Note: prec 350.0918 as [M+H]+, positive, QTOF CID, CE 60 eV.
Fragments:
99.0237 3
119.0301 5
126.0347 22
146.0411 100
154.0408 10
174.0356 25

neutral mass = 349.0838
precursor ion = C17H12F4N3O+
fragments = 174.0356 C10H5FNO+
formula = C17H11F4N3O
rdbe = 12
groups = amide, benzene ring, pyridine, trifluoromethyl, aryl fluoride
smiles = O=C(c1cc(F)cc2cccnc12)N(CC(F)(F)F)c1ccccn1
name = 6-fluoro-N-(pyridin-2-yl)-N-(2,2,2-trifluoroethyl)quinoline-8-carboxamide
